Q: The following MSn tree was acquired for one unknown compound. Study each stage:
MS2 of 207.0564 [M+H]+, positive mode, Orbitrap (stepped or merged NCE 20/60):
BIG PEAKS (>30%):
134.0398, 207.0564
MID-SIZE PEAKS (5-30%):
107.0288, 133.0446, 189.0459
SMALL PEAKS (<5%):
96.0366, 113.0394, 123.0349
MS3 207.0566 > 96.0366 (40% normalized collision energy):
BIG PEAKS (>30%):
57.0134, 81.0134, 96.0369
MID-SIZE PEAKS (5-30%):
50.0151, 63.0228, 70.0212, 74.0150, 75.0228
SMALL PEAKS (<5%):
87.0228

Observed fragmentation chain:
C10H8FN2O2+ -(C4H3N2O2)-> C6H5F+
Formula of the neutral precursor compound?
C10H7FN2O2
Inferred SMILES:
O=C(O)c1cc(-c2ccc(F)cc2)n[nH]1
Compound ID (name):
5-(4-fluorophenyl)-1H-pyrazole-3-carboxylic acid
